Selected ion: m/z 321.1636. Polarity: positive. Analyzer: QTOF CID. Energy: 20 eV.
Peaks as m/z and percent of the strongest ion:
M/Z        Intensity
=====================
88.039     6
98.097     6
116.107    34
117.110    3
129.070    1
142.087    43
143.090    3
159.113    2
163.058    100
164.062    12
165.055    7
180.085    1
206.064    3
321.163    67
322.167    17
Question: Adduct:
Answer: [M+H]+
Question: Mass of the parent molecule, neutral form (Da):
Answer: 320.1558
Question: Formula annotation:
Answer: C17H24N2O2S
Question: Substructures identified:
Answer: alcohol; urea; thioether; benzene ring; piperidine
Question: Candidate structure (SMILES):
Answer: O=C(NCC1SCCc2ccccc21)N1CCCC(CO)C1
